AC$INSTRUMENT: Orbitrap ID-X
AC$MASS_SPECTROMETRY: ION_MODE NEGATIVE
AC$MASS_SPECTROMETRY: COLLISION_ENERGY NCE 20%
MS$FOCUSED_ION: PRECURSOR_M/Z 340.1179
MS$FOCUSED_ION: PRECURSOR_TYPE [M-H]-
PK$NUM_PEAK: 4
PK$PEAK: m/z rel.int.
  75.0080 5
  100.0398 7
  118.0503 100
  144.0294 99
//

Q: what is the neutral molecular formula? C19H19NO5. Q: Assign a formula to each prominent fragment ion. 144.0294 C5H6NO4-; 118.0503 C4H8NO3-; 100.0398 C4H6NO2-. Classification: Benzenoids > Fluorenes. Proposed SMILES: COCC(NC(=O)OCC1c2ccccc2-c2ccccc21)C(=O)O. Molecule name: Fmoc-O-methyl-D-Ser.
